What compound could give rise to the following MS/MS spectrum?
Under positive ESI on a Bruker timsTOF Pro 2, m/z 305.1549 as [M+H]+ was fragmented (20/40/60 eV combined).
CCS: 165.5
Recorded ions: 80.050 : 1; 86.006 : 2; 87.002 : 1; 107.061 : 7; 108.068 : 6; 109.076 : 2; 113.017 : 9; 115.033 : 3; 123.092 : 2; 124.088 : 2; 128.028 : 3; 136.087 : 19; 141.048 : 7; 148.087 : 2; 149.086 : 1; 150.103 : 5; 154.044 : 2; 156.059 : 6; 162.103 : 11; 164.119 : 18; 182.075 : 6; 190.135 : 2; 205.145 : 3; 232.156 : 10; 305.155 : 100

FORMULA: C14H20N6S
SMILES: Cc1cc(N2CCCN(c3nc(C)ns3)CC2)nc(C)n1
